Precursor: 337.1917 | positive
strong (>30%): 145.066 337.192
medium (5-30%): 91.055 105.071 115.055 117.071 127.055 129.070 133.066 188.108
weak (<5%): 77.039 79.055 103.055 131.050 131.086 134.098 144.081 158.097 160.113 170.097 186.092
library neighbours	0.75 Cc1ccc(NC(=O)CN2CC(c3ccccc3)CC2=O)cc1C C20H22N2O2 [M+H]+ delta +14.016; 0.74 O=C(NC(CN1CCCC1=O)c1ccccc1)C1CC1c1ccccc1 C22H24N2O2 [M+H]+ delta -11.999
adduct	[M+H]+
formula	C21H24N2O2
rdbe	11
smiles	CN1CC(C(=O)NC2COc3ccccc3C2)C(c2ccccc2)C1
instrument	Bruker timsTOF Pro 2
collision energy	20/40/60 eV combined
ccs	183.2
